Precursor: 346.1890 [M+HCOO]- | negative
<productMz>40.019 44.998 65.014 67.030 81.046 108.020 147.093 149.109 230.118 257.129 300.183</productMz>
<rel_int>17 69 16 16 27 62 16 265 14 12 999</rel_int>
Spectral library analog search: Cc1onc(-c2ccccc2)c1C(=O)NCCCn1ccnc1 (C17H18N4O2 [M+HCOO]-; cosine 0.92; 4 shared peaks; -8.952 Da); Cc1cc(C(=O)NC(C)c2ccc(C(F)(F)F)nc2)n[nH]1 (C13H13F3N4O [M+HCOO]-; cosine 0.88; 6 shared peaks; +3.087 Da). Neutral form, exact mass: 301.1903. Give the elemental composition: C16H23N5O. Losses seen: CH2O2 (formic acid from the adduct) to 300.183. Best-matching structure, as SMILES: CC(C)n1cc(NC(=O)c2cc(C3CCCCC3)[nH]n2)cn1. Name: 3-cyclohexyl-N-[1-(propan-2-yl)-1H-pyrazol-4-yl]-1H-pyrazole-5-carboxamide. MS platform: Orbitrap ID-X. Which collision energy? merged NCE 15/20/60.
